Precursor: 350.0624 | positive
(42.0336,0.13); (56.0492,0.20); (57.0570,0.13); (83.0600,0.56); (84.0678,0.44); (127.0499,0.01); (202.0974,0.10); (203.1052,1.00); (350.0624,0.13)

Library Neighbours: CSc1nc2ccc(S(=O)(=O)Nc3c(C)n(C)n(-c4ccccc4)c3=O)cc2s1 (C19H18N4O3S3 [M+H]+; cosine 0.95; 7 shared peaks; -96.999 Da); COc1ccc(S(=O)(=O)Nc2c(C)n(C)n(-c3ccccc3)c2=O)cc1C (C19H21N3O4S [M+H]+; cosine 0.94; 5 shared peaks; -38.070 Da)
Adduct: [M+H]+
Formula: C15H15N3O3S2
Fragments: 203.1052 C11H13N3O+; 202.0974 C11H12N3O+; 84.0678 C4H8N2+; 83.0600 C4H7N2+
Smiles: Cc1c(NS(=O)(=O)c2cccs2)c(=O)n(-c2ccccc2)n1C
Instrument: Orbitrap ID-X
Collision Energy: NCE 20/30/60 merged
